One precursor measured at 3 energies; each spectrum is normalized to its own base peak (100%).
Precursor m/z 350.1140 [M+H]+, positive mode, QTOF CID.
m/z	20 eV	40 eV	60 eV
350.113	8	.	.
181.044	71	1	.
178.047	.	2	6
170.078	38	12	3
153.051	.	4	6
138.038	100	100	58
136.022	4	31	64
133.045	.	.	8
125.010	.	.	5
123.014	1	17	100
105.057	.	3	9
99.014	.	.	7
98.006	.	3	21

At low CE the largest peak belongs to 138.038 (C7H8NS+); by high CE, 123.014 (C6H5NS+) is largest.
Fragmentation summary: 181.044 C8H9N2OS+; 170.078 C9H10F2N+; 138.038 C7H8NS+; 123.014 C6H5NS+; 98.006 C4H4NS+
Molecular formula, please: C17H17F2N3OS
Structure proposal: Fc1ccc(F)c2c1CCN(C(=O)NC(c1nccs1)C1CC1)C2
